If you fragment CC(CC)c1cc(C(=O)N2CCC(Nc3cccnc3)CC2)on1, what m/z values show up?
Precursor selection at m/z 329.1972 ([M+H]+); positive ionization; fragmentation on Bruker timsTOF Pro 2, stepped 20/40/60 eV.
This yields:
(68.013,11),
(82.065,2),
(84.080,14),
(95.060,11),
(121.076,3),
(124.076,21),
(133.076,3),
(152.071,10),
(178.134,8),
(179.082,3),
(235.145,8),
(273.135,7),
(329.198,100)
